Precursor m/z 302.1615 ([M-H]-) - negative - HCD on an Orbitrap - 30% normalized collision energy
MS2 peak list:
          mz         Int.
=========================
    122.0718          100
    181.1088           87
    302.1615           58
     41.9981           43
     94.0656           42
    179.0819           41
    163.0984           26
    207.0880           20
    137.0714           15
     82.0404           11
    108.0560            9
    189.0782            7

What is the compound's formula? C15H21N5O2
What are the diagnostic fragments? 41.9981 = cyanate
Structure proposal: Cc1cc(C)c(C(=O)NCC2CCC(c3n[nH]c(C)n3)O2)[nH]1
